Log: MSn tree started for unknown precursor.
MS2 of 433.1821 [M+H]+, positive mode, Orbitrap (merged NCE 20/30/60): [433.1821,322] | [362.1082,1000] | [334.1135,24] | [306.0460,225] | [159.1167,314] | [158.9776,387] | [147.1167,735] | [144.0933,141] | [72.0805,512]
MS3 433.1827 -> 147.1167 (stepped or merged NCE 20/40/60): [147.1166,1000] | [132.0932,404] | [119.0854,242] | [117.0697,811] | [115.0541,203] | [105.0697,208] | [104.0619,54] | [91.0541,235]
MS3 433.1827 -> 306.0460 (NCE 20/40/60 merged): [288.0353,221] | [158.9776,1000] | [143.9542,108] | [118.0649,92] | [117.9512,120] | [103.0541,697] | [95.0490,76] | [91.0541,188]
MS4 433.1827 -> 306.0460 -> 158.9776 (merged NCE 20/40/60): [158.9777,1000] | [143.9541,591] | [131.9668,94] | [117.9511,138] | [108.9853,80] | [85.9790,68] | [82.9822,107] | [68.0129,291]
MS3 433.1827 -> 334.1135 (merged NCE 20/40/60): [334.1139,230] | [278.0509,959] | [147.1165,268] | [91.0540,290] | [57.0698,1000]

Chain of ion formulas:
C22H30ClN4OS+ -(C11H15ClN4OS)-> C11H15+
C22H30ClN4OS+ -(C8H17N)-> C14H13ClN3OS+ -(C9H9NO)-> C5H4ClN2S+
C22H30ClN4OS+ -(C5H9NO)-> C17H21ClN3S+
1. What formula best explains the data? C22H29ClN4OS
2. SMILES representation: CSc1ncc(Cl)c(C(=O)NCC(c2ccc(C(C)(C)C)cc2)N2CCCC2)n1
